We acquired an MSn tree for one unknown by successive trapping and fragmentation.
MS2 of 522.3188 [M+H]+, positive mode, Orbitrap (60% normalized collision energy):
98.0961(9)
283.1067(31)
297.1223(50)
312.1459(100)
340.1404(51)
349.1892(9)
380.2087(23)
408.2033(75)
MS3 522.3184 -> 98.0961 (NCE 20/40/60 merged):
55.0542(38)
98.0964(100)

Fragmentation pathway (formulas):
C28H40N7O3+ -(C22H28N6O3)-> C6H12N+
1. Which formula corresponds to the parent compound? C28H39N7O3
2. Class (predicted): Pteridines and derivatives
3. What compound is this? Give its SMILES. CCC1C(=O)N(C)c2cnc(Nc3ccc(C(=O)NC4CCN(C)CC4)cc3OC)nc2N1C1CCCC1
